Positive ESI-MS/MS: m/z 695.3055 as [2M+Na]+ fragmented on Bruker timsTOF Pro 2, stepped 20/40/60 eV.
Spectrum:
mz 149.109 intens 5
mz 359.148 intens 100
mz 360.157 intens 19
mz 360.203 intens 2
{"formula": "C19H20N4O2", "fragments": "359.148 C19H20N4NaO2+", "groups": "amide; aniline nitrogen; benzene ring", "smiles": "Cc1ccccc1Cc1nnc(CNc2cc(C(N)=O)ccc2C)o1"}
